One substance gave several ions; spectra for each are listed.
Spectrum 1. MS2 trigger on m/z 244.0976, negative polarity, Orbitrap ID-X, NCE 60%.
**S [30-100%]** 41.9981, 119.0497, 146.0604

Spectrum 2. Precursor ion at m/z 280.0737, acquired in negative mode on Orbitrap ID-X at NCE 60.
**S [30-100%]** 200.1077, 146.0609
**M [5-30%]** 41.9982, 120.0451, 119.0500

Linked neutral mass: 245.1049 from 244.0976 as [M-H]-; 245.1043 from 280.0737 as [M+Cl]-
Anyone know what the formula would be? C14H15NO3
Assign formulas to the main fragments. from the [M+Cl]- precursor, 200.1077 C13H14NO-; 146.0609 C9H8NO-; 120.0451 C7H6NO-; 41.9982 CNO-
Elucidated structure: C(=O)(NC1CC=CCC1)c1cccc(C(=O)O)c1
